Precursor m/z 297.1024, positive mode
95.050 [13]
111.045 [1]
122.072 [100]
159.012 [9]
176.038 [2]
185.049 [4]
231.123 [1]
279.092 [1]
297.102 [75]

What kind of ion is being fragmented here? [M+H]+. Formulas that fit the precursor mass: C10H10F2N8O (+1.9 ppm), C12H16N4O3S (+2.7 ppm), C18H17O2P (-5.0 ppm); 41 CHNOPSFCl formulas within 10 ppm. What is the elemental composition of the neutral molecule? C12H16N4O3S. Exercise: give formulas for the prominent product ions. 159.012 C6H7O3S+, 122.072 C6H8N3+, 95.050 C6H7O+. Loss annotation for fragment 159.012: C6H10N4. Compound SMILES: Cc1cc(S(=O)(=O)NC2CCCn3ncnc32)c(C)o1. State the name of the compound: 2,5-dimethyl-N-{5H,6H,7H,8H-[1,2,4]triazolo[1,5-a]pyridin-8-yl}furan-3-sulfonamide. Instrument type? Bruker timsTOF Pro 2. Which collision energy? 20 eV. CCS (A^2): 166.3.
